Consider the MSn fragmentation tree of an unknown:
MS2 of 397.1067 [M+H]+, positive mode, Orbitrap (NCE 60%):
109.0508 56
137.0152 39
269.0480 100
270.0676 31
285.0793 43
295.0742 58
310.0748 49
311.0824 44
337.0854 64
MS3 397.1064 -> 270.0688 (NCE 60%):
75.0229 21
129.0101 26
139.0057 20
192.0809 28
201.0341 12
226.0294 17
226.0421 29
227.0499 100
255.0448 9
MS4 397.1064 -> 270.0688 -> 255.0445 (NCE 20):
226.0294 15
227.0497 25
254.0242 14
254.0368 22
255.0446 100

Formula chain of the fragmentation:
C20H18ClN4O3+ -(C4H5N3O2)-> C16H13ClNO+ -(CH3)-> C15H10ClNO+
FORMULA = C20H17ClN4O3
SMILES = C1(c2ccc(Cl)cc2)=NC(CC(=O)O)c2nnc(C)n2-c2ccc(OC)cc21
NAME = I-BET762 carboxylic acid
